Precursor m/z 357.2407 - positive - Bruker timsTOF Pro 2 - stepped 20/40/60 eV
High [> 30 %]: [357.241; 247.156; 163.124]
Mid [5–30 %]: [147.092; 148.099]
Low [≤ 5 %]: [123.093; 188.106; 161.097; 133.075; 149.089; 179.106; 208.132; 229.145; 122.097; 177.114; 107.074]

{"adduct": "[M+H]+", "formula": "C19H28N6O", "smiles": "Cc1nn(C)c(C)c1C1CCCN1c1cc(N2CCCC2CO)ncn1"}
